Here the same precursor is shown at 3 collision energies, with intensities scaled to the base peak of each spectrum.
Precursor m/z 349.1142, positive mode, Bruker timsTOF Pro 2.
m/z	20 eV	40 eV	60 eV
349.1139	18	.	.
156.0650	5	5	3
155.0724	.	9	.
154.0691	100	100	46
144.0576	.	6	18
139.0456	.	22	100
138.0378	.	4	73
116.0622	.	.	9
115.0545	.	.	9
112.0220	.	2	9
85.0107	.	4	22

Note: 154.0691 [C8H12NS+] is the top peak at low CE, replaced by 139.0456 [C7H9NS+] once the energy is high.
{"adduct": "[M+H]+", "formula": "C18H21ClN2OS", "smiles": "CC(C)c1nc(C(C)NC(=O)C2CC2c2cccc(Cl)c2)cs1"}
